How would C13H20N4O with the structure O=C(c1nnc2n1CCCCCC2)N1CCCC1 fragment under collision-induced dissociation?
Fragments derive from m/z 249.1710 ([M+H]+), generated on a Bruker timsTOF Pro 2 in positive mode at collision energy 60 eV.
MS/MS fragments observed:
big peaks (> 30 %):
80.050 [C5H6N+], 81.045, 96.057 [C4H6N3+], 108.057 [C5H6N3+], 109.028 [C4H3N3O+], 120.057 [C6H6N3+], 122.036 [C5H4N3O+], 178.098 [C9H12N3O+]
CCS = 157.6
